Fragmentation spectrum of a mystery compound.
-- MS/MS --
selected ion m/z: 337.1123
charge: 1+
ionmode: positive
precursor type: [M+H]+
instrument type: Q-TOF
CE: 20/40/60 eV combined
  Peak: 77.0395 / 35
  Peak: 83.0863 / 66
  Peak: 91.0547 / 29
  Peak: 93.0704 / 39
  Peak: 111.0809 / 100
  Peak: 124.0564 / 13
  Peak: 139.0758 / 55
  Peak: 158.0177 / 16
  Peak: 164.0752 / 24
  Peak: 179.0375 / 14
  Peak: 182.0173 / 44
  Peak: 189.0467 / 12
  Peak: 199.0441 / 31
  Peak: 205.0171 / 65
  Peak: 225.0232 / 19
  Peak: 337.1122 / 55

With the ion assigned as [M+H]+, the free molecule has mass 337.1123 - 1.0073 = 336.1050.
Mass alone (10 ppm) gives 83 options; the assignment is C17H18ClFN2O2, error +2.8 ppm, RDBE 9.
Explained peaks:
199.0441 C9H9ClFN2+, loss of C8H10O2
111.0809 C7H11O+, loss of C10H8ClFN2O
93.0704 C7H9+, loss of C10H10ClFN2O2
91.0547 C7H7+, loss of C10H12ClFN2O2; benzyl/tropylium
83.0863 C6H11+, loss of C11H8ClFN2O2
The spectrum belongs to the C17H18ClFN2O2 compound Fc1cccc(Cl)c1CCc1noc(C23CCCC2OCC3)n1.
Spatial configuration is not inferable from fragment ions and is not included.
